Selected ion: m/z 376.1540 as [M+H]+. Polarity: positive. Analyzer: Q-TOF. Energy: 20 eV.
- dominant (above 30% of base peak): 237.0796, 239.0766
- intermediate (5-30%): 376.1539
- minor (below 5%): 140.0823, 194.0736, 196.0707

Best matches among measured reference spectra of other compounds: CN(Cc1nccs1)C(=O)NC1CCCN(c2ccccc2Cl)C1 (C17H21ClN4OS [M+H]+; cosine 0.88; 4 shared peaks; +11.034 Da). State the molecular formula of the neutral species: C18H22ClN5O2. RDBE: 10. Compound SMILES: Cc1noc(C2CN(C(=O)NC3CCCN(c4ccccc4Cl)C3)C2)n1.
